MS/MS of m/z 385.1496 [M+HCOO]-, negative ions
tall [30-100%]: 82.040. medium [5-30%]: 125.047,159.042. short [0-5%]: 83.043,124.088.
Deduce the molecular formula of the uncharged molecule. C16H19F3N4O. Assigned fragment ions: 159.042 C8H6F3-; 125.047 C4H5N4O-; 124.088 C6H10N3-; 82.040 C3H4N3-. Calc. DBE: 8. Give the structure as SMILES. C(C)(C)n1cnnc1CC(=O)NCCc1ccc(C(F)(F)F)cc1. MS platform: Bruker timsTOF Pro 2. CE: 40 eV. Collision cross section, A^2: 200.6.
